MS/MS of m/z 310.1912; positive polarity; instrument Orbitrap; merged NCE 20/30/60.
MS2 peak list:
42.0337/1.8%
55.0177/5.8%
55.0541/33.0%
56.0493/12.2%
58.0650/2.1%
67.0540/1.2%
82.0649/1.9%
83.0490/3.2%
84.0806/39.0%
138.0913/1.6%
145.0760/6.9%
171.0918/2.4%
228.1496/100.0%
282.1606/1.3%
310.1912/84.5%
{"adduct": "[M+H]+", "formula": "C19H23N3O", "smiles": "O=C(C1CCC1)N1CCC(c2cnn(-c3ccccc3)c2)CC1", "name": "1-CYCLOBUTANECARBONYL-4-(1-PHENYL-1H-PYRAZOL-4-YL)PIPERIDINE"}
